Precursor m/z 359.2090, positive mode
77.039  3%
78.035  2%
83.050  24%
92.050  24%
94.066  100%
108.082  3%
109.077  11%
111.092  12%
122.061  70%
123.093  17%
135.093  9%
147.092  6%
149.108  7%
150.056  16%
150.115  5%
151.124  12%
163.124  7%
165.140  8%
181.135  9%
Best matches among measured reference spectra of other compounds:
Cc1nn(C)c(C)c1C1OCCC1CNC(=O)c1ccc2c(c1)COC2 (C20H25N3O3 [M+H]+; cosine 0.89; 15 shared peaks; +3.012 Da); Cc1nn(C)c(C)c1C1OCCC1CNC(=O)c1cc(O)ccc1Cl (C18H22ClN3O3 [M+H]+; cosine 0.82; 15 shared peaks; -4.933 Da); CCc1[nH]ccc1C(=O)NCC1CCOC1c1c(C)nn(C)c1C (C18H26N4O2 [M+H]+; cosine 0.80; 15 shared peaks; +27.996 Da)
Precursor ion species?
[M+H]+
So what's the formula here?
C19H26N4O3
Annotate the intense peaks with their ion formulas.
122.061 C7H8NO+; 94.066 C6H8N+; 83.050 C5H7O+
Enter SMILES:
Cc1ccn(CC(=O)NCC2CCOC2c2c(C)nn(C)c2C)c(=O)c1
Instrument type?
Bruker timsTOF Pro 2
Which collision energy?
60 eV
CCS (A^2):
178.5
